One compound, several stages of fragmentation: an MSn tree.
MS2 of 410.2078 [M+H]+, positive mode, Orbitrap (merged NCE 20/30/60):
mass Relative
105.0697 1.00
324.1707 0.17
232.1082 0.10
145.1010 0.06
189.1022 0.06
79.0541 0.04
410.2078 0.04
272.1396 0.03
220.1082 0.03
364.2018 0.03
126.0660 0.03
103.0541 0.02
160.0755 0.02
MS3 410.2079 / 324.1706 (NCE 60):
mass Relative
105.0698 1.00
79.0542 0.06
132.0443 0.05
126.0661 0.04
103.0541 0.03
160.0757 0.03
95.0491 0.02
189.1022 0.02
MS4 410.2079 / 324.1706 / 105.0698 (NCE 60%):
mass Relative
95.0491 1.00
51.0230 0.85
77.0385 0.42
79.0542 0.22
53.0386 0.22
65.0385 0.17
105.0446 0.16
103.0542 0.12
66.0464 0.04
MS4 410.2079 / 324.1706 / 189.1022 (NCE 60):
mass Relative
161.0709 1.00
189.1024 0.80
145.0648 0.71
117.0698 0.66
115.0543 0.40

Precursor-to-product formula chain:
C23H28N3O4+, minus C4H6O2 gives C19H22N3O2+, minus C11H13N3O2 gives C8H9+
FORMULA	C23H27N3O4
SMILES	Cc1ccc(Cn2nc(CCCc3ccc(OC(C)(C)C(=O)O)cc3)[nH]c2=O)cc1
